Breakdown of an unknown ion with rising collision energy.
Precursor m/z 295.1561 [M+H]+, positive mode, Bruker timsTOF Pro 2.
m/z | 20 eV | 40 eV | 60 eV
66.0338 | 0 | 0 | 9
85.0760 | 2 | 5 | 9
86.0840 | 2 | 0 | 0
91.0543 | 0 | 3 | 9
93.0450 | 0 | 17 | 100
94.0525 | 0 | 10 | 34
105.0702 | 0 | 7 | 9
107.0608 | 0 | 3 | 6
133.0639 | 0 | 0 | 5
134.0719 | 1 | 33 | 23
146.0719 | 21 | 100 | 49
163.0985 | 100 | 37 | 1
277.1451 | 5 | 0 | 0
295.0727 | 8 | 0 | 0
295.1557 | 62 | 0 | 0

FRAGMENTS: 163.0985 C8H11N4+; 146.0719 C8H8N3+; 134.0719 C7H8N3+
FORMULA: C17H18N4O
SMILES: O=C(CCc1ccccc1)NCCc1nnc2ccccn12
NAME: 3-phenyl-N-(2-{[1,2,4]triazolo[4,3-a]pyridin-3-yl}ethyl)propanamide
